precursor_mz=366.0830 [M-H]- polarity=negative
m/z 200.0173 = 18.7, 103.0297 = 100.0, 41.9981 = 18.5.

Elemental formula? C18H14FN5OS. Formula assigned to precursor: C18H13FN5OS-. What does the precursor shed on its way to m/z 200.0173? C7H7FN4. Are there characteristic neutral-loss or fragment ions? 41.9981 = cyanate. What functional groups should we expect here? amide; nitrile; thioether; benzene ring; pyridine; aryl fluoride. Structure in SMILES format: CC1(c2cc(NC(=O)c3ccc(C#N)cn3)ccc2F)C=CSC(N)=N1. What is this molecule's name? Atabecestat. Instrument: Orbitrap ID-X. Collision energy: NCE 60%.
